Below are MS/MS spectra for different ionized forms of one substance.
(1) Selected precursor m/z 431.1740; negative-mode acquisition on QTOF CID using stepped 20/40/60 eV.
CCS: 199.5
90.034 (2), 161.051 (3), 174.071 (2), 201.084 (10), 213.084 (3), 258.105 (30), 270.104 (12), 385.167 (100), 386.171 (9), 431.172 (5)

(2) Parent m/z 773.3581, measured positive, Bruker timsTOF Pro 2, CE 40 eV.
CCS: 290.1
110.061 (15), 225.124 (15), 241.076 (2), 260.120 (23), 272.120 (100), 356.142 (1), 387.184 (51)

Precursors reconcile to 386.1758 from 431.1740 as [M+HCOO]-; 386.1754 from 773.3581 as [2M+H]+.
- Assigned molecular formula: C20H23FN4O3
- Give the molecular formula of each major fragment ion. from the [2M+H]+ precursor, 272.120 C15H15FN3O+; 260.120 C14H15FN3O+; 225.124 C11H17N2O3+
- Candidate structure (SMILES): CN1C(=O)CC(CNC(=O)C2CCCO2)C1c1cnn(-c2ccc(F)cc2)c1
